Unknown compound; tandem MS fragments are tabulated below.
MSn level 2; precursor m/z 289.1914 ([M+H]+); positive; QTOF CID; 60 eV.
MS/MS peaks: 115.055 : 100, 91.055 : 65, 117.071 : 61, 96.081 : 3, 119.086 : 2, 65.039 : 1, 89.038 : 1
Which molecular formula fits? C17H24N2O2. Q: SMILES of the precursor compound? O1CCc2c(cccc2CN2CCCC(CC(N)=O)C2)C1.
